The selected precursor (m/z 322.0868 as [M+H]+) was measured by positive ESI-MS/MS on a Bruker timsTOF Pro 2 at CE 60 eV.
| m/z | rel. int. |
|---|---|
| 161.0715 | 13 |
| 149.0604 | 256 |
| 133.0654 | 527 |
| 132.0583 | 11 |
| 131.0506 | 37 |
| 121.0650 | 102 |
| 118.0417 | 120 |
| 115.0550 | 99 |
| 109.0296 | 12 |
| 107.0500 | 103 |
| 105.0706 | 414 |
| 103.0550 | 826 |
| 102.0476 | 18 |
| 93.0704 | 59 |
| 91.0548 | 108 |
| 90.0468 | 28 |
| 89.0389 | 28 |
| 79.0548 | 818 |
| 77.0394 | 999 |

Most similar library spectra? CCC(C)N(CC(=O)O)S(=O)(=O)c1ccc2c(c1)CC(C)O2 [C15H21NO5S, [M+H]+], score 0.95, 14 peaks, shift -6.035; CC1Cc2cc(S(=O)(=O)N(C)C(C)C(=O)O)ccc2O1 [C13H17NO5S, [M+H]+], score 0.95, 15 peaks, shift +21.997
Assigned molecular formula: C14H15N3O4S
Give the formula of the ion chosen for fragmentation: C14H16N3O4S+
Functional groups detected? sulfonamide, benzene ring
2D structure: c1(NS(=O)(=O)c2ccc3c(c2)CC(C)O3)nnc(C2CC2)o1
